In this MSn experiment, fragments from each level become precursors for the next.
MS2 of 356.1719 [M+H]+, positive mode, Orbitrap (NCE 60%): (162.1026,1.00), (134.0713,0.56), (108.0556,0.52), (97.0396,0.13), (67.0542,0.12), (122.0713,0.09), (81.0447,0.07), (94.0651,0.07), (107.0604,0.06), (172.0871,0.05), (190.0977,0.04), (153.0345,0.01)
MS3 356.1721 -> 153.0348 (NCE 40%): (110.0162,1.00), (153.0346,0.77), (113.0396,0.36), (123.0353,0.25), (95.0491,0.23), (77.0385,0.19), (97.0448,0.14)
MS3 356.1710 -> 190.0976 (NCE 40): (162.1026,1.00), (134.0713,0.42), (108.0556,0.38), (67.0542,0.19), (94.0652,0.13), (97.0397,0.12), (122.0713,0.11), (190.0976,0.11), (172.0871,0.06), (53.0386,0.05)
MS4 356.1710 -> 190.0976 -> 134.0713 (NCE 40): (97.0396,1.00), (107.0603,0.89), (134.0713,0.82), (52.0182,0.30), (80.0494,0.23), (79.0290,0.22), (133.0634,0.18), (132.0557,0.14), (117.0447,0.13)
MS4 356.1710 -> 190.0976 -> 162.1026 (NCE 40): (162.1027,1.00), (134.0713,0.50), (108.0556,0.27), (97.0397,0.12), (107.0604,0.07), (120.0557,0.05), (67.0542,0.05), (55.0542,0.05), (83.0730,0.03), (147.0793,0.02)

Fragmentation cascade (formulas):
C18H22N5O3+ -(C8H10N2O2)-> C10H12N3O+ -(C3H4O)-> C7H8N3+
C18H22N5O3+ -(C8H10N2O2)-> C10H12N3O+ -(CO)-> C9H12N3+
Q: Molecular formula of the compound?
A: C18H21N5O3
Q: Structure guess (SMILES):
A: c1nccnc1N1CCCC(C(=O)Nc2ccc(NC(=O)OC)cc2)C1
